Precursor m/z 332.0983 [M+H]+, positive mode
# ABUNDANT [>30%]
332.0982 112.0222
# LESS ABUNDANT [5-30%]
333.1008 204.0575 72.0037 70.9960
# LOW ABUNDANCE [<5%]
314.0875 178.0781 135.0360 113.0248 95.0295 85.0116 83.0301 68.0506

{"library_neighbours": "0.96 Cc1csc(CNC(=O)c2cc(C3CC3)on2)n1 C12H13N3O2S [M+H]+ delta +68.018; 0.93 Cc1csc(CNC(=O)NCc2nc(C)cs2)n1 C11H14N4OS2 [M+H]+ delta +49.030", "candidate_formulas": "C15H14FN5OS (+2.2 ppm), C11H19F2NO6S (+2.7 ppm), C9H16F3N5O3S (-4.7 ppm), C10H21NO9S (-8.1 ppm); 63 CHNOPSFCl formulas within 10 ppm", "formula": "C15H14FN5OS", "groups": "amide, benzene ring, thiazole, aryl fluoride", "name": "1-(4-fluorophenyl)-5-methyl-N-[(4-methyl-1,3-thiazol-2-yl)methyl]-1H-1,2,4-triazole-3-carboxamide", "smiles": "Cc1csc(CNC(=O)c2nc(C)n(-c3ccc(F)cc3)n2)n1", "instrument": "Bruker timsTOF Pro 2", "collision_energy": "20/40/60 eV combined", "ccs": "180.4"}
